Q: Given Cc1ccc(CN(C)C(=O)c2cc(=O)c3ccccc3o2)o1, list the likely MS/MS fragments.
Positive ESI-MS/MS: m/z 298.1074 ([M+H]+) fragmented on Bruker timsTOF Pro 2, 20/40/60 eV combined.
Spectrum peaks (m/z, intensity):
+++ (above 30% of base peak): 95.0497; 147.0448; 204.0662; 298.1079
++ (5-30%): 77.0391; 91.0547; 121.0291; 124.0763; 216.0662; 227.0708
+ (below 5%): 176.0708; 241.0863
Ion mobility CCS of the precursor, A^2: 165.8
